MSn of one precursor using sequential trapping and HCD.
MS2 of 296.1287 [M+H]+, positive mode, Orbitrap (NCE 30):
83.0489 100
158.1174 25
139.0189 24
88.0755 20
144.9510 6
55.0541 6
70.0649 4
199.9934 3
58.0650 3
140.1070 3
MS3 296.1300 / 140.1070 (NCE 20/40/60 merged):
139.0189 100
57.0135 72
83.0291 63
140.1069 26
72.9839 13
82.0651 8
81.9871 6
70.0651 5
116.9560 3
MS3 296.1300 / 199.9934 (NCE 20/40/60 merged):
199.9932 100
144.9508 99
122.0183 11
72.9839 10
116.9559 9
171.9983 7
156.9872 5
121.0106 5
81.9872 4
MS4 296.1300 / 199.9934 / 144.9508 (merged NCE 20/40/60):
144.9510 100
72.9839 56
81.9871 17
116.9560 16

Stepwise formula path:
C15H19FNO4+, minus C7H5FO3 gives C8H14NO+
- Which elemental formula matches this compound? C15H18FNO4
- Putative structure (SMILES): CC1CN(C(=O)c2c(O)cccc2F)CC2(CCOC2)O1
